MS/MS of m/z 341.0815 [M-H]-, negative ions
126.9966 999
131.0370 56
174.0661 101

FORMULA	C17H15ClN4O2
PRECURSOR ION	C17H14ClN4O2-
FRAGMENTS	126.9966 C6H4ClO-
RDBE	12
NAME	2-(2-chlorophenoxy)-N-[3-(4-methyl-4H-1,2,4-triazol-3-yl)phenyl]acetamide
SMILES	c1ccc(-c2nncn2C)cc1NC(=O)COc1ccccc1Cl
INSTRUMENT	Bruker timsTOF Pro 2
COLLISION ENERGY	60 eV
CCS	194.2
